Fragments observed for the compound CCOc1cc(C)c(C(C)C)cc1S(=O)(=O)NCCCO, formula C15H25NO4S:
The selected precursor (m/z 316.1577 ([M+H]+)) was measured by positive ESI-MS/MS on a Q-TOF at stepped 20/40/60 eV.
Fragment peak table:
mass/charge: 91.055, 105.070, 120.094, 133.065, 134.073, 135.081, 149.096, 153.037, 182.040, 197.063, 241.090, 316.158
I: 11, 24, 10, 11, 7, 8, 5, 5, 18, 100, 17, 12
assignment: C7H7+, C8H9+, C9H12+, C9H9O+, C9H10O+, C9H11O+, C10H13O+, C8H9OS+, C9H10O2S+, C10H13O2S+, C12H17O3S+, C15H26NO4S+
